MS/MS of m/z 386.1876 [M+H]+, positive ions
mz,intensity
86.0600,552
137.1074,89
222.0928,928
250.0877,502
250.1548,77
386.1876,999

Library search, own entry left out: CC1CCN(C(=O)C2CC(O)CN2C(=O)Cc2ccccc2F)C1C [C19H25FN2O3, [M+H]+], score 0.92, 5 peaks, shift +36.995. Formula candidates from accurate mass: C12H26F2N7O3P (+0.1 ppm), C21H24FN3O3 (+0.4 ppm), C18H29Cl2N5 (+0.8 ppm), C14H21F2N9O2 (+4.4 ppm); 38 CHNOPSFCl formulas within 5 ppm. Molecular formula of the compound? C21H24FN3O3. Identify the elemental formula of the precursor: C21H25FN3O3+. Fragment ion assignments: 250.0877 C13H13FNO3+, 222.0928 C12H13FNO2+, 86.0600 C4H8NO+. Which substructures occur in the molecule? amide; alcohol; benzene ring; pyridine; pyrrolidine; aryl fluoride. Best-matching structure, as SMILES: C(=O)(Cc1ccccc1F)N1CC(O)CC1C(=O)NCc1ccncc1CC. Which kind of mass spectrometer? Orbitrap ID-X. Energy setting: 20% (normalized).
